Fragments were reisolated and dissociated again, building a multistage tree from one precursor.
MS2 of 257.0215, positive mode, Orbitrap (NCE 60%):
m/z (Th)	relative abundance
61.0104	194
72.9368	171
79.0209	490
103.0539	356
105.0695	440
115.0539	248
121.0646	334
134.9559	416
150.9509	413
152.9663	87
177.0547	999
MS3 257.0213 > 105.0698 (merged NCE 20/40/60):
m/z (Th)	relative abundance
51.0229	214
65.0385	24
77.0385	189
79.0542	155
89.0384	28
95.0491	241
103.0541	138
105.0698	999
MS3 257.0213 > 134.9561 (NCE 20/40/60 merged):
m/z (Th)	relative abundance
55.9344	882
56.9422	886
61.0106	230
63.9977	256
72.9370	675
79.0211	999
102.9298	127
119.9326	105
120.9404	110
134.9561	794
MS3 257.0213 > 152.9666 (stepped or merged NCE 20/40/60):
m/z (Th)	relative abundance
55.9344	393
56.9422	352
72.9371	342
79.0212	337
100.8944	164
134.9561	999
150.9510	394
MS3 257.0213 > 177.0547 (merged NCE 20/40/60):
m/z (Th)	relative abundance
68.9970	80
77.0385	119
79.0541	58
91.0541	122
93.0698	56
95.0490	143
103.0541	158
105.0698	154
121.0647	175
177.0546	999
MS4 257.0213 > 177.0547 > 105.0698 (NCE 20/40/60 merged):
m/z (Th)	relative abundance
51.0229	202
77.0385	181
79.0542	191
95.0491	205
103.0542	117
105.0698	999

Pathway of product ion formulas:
C10H10O6P+ -(HO3P)-> C10H9O3+
{"adduct": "[M+H]+", "formula": "C10H9O6P", "class": "Phenylpropanoids and polyketides > Coumarins and derivatives", "smiles": "Cc1cc(=O)oc2cc(OP(=O)(O)O)ccc12", "name": "4-Methylumbelliferyl phosphate"}
